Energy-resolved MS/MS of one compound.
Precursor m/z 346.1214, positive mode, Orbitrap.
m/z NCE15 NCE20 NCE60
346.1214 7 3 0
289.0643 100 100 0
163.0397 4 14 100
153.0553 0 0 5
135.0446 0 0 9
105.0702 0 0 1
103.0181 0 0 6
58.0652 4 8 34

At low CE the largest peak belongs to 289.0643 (C14H13N2O3S+); by high CE, 163.0397 (C9H7O3+) is largest.
ADDUCT: [M+H]+
FORMULA: C17H19N3O3S
NAME: METHYL 4-({5-ETHYL-4H,5H,6H,7H-[1,3]THIAZOLO[5,4-C]PYRIDIN-2-YL}CARBAMOYL)BENZOATE
SMILES: CCN1CCc2nc(NC(=O)c3ccc(C(=O)OC)cc3)sc2C1
